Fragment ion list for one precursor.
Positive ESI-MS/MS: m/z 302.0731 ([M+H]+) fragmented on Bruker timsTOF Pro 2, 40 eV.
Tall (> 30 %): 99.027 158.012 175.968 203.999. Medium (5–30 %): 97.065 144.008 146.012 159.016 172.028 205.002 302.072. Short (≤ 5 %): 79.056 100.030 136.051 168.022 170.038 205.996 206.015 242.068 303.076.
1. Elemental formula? C12H16ClN3O2S
2. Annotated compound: 4-chloro-5-{9-oxa-1-thia-4-azaspiro[5.5]undecan-4-yl}-2,3-dihydropyridazin-3-one
3. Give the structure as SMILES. c1(Cl)c(N2CCSC3(CCOCC3)C2)cn[nH]c1=O
